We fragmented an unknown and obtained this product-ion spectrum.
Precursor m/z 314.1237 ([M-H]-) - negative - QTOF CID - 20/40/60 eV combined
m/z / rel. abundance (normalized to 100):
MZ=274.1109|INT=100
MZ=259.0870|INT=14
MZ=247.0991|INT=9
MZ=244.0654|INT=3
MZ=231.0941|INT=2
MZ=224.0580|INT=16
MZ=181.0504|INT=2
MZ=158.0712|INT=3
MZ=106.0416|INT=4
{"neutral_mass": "315.1307", "precursor_ion": "C13H15F3N5O-", "fragments": "274.1109 C13H13FN5O-, 259.0870 C12H10FN5O-", "formula": "C13H16F3N5O", "rdbe": "7", "groups": "amide; pyrazole; trifluoromethyl", "name": "3-methyl-N-[2,2,2-trifluoro-1-(1,3,5-trimethyl-1H-pyrazol-4-yl)ethyl]-1H-pyrazole-5-carboxamide", "smiles": "Cc1cc(C(=O)NC(c2c(C)nn(C)c2C)C(F)(F)F)[nH]n1"}
